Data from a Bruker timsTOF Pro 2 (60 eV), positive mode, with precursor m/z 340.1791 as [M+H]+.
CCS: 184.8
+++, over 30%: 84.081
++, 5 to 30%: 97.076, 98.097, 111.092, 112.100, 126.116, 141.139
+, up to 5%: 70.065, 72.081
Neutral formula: C17H26ClN3O2. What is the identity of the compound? N-(4-chloro-2-methoxy-5-methylphenyl)-2-(4-ethylpiperazin-1-yl)propanamide. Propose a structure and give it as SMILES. N1(CC)CCN(C(C)C(=O)Nc2cc(C)c(Cl)cc2OC)CC1.
